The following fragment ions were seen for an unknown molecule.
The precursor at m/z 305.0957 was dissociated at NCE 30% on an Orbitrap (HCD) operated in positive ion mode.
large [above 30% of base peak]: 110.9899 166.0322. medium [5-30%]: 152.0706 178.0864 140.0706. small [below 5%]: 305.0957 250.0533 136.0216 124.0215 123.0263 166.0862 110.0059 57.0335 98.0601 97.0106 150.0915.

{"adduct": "[M+H]+", "formula": "C15H16N2O3S", "groups": "amide, pyridine, thiophene", "smiles": "Cc1cc(OC2CN(C(=O)c3cccs3)C2)cc(=O)n1C"}
